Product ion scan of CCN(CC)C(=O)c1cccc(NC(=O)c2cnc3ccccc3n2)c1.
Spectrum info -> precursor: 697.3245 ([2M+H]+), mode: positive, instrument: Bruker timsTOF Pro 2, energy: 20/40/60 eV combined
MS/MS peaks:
strong: 276.077 [C16H10N3O2+]; 349.167 [C20H21N4O2+]. medium: 129.045 [C8H5N2+]. weak: 331.156 [C20H19N4O+].
